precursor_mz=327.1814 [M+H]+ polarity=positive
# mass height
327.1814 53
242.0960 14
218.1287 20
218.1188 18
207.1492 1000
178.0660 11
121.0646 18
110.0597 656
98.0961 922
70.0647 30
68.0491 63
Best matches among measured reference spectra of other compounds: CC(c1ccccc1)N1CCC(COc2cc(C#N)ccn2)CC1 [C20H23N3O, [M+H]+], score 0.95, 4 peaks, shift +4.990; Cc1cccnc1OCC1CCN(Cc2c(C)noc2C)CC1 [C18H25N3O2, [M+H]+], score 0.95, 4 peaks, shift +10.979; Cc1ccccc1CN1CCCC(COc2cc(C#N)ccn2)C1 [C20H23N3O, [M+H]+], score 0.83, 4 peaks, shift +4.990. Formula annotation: C18H22N4O2. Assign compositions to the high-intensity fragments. 207.1492 C12H19N2O+, 110.0597 C6H8NO+, 98.0961 C6H12N+, 70.0647 C4H8N+, 68.0491 C4H6N+. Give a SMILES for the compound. Cc1noc(C)c1CN1CCC(COc2cc(C#N)ccn2)CC1. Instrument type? Orbitrap ID-X. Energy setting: 20% (normalized).
